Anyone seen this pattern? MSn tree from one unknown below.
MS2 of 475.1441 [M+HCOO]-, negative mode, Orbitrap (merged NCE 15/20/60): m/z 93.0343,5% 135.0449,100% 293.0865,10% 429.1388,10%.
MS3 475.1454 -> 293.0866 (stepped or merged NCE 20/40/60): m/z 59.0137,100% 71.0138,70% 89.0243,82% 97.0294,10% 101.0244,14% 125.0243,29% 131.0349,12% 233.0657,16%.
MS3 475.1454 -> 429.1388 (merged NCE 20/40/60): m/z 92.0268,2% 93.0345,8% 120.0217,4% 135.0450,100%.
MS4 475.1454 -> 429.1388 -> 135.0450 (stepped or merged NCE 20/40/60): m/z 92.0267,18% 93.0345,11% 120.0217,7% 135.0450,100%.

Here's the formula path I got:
C20H27O13- -(C9H10O4)-> C11H17O9-
C20H27O13- -(CH2O2)-> C19H25O11- -(C11H18O9)-> C8H7O2-
Question: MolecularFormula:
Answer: C19H26O11
Question: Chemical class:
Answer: Carbohydrates and carbohydrate conjugates
Question: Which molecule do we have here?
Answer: Bungeiside C
Question: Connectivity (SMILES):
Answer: OC1C(Oc2ccc(C(C)=O)cc2)OC(COC2OCC(O)C(O)C2O)C(O)C1O
Question: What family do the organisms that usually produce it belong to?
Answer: Asteraceae
